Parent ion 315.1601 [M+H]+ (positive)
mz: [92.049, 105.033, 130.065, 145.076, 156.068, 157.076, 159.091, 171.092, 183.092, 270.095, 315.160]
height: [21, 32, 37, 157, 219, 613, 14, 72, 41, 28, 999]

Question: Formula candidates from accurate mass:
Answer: C12H19F5N4 (-0.5 ppm), C20H18N4 (-1.0 ppm), C9H23FN6O3S (-2.6 ppm), C17H27FS2 (-3.2 ppm), C19H22O4 (+3.2 ppm); 19 CHNOPSFCl formulas within 5 ppm
Question: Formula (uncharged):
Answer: C20H18N4
Question: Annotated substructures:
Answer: benzene ring; pyridine; imidazole
Question: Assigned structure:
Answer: C1C(n2c(C)nc3ccccc32)CN1c1ccnc2ccccc12
Question: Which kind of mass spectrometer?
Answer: Orbitrap ID-X
Question: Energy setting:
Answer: stepped or merged NCE 20/45/60
